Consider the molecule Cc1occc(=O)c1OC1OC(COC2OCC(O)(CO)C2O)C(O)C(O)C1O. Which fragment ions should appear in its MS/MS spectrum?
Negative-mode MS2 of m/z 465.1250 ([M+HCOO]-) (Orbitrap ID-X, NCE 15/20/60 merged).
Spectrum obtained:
productMz = { 44.9978,59.0135,69.0342,71.0135,73.0292,85.0292,89.0242,97.0292,99.0085,101.0241,115.0398,125.0241,131.0347,149.0454,191.0555,233.0657,293.0863,419.1174 };
intensity = { 3,30,3,20,4,2,12,5,3,3,2,9,4,7,4,11,100,10 };
assignment = ["CHO2-","C2H3O2-","C4H5O-","C3H3O2-","C3H5O2-","C4H5O2-","C3H5O3-","C5H5O2-","C4H3O3-","C4H5O3-","C5H7O3-","C6H5O3-","C5H7O4-","C5H9O5-","C7H11O6-","C9H13O7-","C11H17O9-","C17H23O12-"]
